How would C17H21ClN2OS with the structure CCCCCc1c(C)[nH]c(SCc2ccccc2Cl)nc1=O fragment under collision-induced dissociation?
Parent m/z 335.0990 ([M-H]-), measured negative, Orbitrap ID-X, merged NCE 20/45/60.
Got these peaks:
masses <- c(41.998, 57.975, 167.028, 179.118, 209.071, 210.081, 228.035, 242.051, 266.141, 299.122, 301.111, 335.099)
heights <- c(101, 227, 313, 46, 32, 36, 28, 20, 22, 100, 46, 999)
annotation <- c("CNO-", NA, "C7H7N2OS-", "C10H15N2O-", NA, NA, NA, NA, NA, "C17H19N2OS-", NA, "C17H20ClN2OS-")
